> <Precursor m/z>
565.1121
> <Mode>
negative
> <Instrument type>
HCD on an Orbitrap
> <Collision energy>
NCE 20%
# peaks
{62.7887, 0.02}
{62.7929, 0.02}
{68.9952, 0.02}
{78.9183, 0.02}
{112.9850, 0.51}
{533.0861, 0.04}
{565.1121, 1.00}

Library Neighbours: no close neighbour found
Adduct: [M-H]-
Candidate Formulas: C17H20F6N6O9 (-0.4 ppm), C15H30Cl2F2N4O12 (-2.0 ppm), C32H22O10 (-3.4 ppm), C28H24ClF5N2OS (-4.3 ppm); 415 CHNOPSFCl formulas within 5 ppm
Formula: C32H22O10
Fragments: 533.0861 C31H17O9-
Rdbe: 22
Np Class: Shikimates and Phenylpropanoids; Flavonoids
Smiles: COc1cc(O)c2c(=O)cc(-c3ccc(OC)c(-c4c(O)cc(O)c5c(=O)cc(-c6ccc(O)cc6)oc45)c3)oc2c1
Name: Ginkgetin
